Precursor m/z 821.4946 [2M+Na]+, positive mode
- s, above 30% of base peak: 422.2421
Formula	C23H33N3O3
Precursor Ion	C46H66N6NaO6+
Fragments	422.2421 C23H33N3NaO3+
Instrument	Bruker timsTOF Pro 2
Collision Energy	stepped 20/40/60 eV
Ccs	283.4
